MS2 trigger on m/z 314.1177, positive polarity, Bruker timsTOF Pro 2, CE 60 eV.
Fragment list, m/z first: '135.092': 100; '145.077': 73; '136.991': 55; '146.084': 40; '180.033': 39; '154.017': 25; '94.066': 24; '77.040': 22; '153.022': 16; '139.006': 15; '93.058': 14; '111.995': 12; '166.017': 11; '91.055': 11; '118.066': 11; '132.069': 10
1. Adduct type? [M+H]+
2. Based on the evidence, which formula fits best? C16H16ClN5
3. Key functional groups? aniline nitrogen; nitrile; pyridine; piperidine; pyrimidine; aryl chloride
4. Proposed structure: Cc1nccc(C2CCCN(c3ccc(Cl)c(C#N)n3)C2)n1
